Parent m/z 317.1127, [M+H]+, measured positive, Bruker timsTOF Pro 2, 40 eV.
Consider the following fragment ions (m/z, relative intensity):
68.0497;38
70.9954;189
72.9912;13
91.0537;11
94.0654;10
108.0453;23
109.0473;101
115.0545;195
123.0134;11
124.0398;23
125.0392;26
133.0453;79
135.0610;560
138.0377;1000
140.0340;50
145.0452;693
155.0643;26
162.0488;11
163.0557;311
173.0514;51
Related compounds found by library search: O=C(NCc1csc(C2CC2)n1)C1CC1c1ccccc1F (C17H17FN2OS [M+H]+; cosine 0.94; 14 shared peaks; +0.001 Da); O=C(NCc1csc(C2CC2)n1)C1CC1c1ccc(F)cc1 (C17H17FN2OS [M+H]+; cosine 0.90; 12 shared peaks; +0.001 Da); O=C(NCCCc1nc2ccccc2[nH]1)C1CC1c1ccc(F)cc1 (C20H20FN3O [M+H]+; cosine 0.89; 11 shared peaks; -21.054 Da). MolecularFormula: C17H17FN2OS. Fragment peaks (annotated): 163.0557 C10H8FO+, 145.0452 C10H6F+, 138.0377 C7H8NS+, 135.0610 C9H8F+, 133.0453 C9H6F+, 115.0545 C9H7+, 68.0497 C4H6N+. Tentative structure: O=C(NCc1csc(C2CC2)n1)C1CC1c1cccc(F)c1.
